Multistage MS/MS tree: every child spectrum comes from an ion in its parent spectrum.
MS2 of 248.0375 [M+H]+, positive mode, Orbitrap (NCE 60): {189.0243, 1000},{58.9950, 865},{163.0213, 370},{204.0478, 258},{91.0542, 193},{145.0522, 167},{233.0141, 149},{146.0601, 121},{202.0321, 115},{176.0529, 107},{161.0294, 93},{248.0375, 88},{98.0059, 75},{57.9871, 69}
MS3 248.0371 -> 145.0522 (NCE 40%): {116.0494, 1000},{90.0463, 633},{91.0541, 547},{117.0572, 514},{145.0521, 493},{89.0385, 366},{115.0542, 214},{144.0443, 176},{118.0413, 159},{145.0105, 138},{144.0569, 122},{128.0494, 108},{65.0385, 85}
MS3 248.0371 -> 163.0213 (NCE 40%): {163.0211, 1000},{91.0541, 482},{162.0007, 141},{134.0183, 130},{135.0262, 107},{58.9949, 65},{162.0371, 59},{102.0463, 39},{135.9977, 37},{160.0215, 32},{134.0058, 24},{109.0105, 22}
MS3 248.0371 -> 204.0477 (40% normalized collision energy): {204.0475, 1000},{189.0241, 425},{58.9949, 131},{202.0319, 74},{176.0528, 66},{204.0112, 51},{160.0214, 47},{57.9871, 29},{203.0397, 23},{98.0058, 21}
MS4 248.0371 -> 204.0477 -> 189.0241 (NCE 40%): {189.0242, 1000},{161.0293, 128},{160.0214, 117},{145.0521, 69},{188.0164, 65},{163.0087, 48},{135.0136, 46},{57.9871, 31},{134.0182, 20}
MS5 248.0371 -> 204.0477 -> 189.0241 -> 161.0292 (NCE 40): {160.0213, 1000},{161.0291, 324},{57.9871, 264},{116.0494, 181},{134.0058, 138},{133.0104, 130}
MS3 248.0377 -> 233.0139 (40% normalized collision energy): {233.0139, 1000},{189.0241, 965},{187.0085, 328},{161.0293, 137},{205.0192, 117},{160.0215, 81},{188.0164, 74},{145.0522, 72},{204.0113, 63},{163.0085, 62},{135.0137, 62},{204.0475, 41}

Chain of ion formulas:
C12H10NO3S+ -(CO2)-> C11H10NOS+ -(CH3)-> C10H7NOS+ -(CO)-> C9H7NS+
C12H10NO3S+ -(CH3)-> C11H7NO3S+
{"formula": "C12H9NO3S", "smiles": "O=C(O)c1cnc(-c2ccc3c(c2)CCO3)s1"}
